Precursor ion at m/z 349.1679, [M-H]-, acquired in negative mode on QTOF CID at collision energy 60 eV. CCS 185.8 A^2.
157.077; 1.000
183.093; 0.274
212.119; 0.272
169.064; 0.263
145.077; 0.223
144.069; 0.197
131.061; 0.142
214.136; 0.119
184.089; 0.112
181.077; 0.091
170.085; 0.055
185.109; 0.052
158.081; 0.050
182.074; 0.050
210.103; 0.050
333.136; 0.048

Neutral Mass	350.1743
Formula	C20H22N4O2
Precursor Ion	C20H21N4O2-
Rdbe	12
Smiles	C1C(c2nc3cc(C)ccc3[nH]2)CCCN1C(=O)c1cccn(C)c1=O
